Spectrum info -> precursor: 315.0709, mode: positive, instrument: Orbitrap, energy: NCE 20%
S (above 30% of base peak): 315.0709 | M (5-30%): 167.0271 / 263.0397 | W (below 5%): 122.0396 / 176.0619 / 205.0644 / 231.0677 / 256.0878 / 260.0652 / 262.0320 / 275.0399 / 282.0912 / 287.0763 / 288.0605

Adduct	[M+H]+
Formula	C15H11FN4OS
Smiles	CC#CCSc1nnc2c(=O)n(-c3ccc(F)cc3)ccn12
